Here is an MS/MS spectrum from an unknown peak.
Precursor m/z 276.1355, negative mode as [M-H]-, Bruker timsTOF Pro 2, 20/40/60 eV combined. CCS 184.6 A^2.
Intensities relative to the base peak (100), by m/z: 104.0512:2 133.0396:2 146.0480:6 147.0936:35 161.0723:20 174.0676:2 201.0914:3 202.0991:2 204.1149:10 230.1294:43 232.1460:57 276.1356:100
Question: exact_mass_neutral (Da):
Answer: 277.1426
Question: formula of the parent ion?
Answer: C14H18N3O3-
Question: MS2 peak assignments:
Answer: 232.1460 C13H18N3O-, 230.1294 C13H16N3O-, 147.0936 C9H11N2-
Question: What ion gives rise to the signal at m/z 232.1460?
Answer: C13H18N3O-
Question: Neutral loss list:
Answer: CO2 (carbon dioxide) to 232.1460, CH2O2 (formic acid (or H2O + CO)) to 230.1294
Question: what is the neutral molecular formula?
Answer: C14H19N3O3
Question: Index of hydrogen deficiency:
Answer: 7
Question: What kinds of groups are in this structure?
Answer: carboxylic acid; amide; aniline nitrogen; pyridine; pyrrolidine
Question: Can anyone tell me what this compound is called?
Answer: 2-{N-methyl-1-[6-(pyrrolidin-1-yl)pyridin-3-yl]formamido}propanoic acid
Question: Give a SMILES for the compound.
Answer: CC(C(=O)O)N(C)C(=O)c1ccc(N2CCCC2)nc1
